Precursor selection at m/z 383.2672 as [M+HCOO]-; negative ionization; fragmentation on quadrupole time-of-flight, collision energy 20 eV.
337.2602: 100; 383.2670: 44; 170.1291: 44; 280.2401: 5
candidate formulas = C15H35FN4O3 (-1.0 ppm), C18H34N4O2 (+2.4 ppm), C11H31FN10O (+7.0 ppm), C23H34N2 (-9.5 ppm); 8 CHNOPSFCl formulas within 10 ppm
formula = C18H34N4O2
precursor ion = C19H35N4O4-
neutral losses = CH2O2 (formic acid from the adduct) to 337.2602
groups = urea, piperidine
smiles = CCC1CCCCC1CNC(=O)N1CCCCC1CNC(=O)NC
